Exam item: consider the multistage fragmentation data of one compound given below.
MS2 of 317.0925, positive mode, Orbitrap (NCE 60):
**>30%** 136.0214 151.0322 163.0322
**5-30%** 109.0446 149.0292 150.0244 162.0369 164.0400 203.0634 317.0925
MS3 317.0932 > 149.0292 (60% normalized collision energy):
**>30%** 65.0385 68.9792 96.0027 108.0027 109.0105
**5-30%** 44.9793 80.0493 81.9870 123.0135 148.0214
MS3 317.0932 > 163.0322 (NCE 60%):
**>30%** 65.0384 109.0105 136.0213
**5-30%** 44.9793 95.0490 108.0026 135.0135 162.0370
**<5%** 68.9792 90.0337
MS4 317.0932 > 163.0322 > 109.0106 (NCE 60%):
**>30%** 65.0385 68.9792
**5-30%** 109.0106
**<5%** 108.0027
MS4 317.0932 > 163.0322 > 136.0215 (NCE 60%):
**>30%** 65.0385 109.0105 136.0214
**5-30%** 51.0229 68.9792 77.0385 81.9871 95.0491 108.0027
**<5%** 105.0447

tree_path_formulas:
C14H16F3N2OS+ -(C6H9F3O)-> C8H7N2S+ -(C2H2N2)-> C6H5S+
C14H16F3N2OS+ -(C6H9F3O)-> C8H7N2S+ -(CHN)-> C7H6NS+
Which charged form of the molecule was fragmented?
[M+H]+
Formula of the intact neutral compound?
C14H15F3N2OS
Best-matching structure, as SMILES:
OC(C1CCN(c2nc3ccccc3s2)CC1)C(F)(F)F
